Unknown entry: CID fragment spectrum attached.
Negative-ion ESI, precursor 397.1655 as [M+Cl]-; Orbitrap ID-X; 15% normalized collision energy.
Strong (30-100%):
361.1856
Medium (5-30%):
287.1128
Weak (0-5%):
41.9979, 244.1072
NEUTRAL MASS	362.1954
FORMULA	C18H26N4O4
SMILES	CC(C)C(=O)Nc1ncccc1C(=O)NC1CN(C(=O)OC(C)(C)C)C1
NAME	tert-butyl 3-[2-(2-methylpropanamido)pyridine-3-amido]azetidine-1-carboxylate
